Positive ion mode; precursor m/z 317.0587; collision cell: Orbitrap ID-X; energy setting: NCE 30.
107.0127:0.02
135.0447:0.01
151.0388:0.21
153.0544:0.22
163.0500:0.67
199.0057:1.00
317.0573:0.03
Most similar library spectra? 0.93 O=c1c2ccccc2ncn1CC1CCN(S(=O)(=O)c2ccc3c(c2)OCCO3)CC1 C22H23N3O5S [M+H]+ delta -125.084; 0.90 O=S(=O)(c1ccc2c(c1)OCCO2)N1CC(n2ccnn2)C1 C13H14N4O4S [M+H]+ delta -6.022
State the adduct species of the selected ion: [M+H]+
Candidate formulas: C10H10ClF5N4 (0.0 ppm), C15H12N2O4S (-1.1 ppm), C9H15Cl2FN4O3 (+2.8 ppm); 42 CHNOPSFCl formulas within 5 ppm
What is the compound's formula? C15H12N2O4S
Parent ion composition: C15H13N2O4S+
Degree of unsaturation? 11
Which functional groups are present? benzene ring, imidazole
Structure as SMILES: c12ccc(S(=O)(=O)n3cnc4ccccc43)cc1OCCO2
What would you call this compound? 1-(2,3-dihydro-1,4-benzodioxin-6-ylsulfonyl)-1H-benzimidazole
